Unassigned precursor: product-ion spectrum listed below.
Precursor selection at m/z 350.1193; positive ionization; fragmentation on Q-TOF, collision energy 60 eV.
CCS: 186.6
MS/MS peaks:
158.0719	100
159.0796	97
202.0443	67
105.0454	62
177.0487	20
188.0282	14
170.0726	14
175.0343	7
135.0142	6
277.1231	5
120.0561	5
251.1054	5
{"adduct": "[M+H]+", "neutral_mass": "349.1110", "precursor_ion": "C17H16N7S+", "formula": "C17H15N7S", "rdbe": "14", "smiles": "Cc1cc(Sc2nc3nc(C)cc(C)n3n2)nc(-c2cccnc2)n1"}
